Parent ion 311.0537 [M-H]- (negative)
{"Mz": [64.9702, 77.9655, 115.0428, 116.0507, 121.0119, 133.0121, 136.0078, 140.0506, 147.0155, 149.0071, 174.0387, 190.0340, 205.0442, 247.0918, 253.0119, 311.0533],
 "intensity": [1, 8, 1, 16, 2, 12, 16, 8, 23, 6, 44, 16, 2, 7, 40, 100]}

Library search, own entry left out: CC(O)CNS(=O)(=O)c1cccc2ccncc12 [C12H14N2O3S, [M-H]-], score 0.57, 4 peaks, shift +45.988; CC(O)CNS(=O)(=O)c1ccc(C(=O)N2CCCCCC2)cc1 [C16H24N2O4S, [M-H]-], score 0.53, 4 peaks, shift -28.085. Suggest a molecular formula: C13H16N2O3S2. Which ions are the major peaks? 253.0119 C10H9N2O2S2-; 174.0387 C10H8NS-; 136.0078 C3H6NO3S-; 77.9655 NO2S-. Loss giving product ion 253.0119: C3H6O. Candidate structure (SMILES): Cc1nc(S(=O)(=O)NCC(C)O)c(-c2ccccc2)s1. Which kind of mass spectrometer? Bruker timsTOF Pro 2. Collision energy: stepped 20/40/60 eV. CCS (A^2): 171.4.
